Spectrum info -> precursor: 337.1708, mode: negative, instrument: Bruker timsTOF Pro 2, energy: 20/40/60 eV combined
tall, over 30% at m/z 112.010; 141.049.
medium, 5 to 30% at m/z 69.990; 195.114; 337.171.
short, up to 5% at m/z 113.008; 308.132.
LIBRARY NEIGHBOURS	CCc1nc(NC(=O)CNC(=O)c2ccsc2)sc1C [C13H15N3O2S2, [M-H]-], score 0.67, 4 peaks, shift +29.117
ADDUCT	[M-H]-
NEUTRAL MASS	338.1776
FORMULA	C16H26N4O2S
SMILES	CCNc1nc(C)c(C(=O)NCCNC(=O)CC2CCCC2)s1
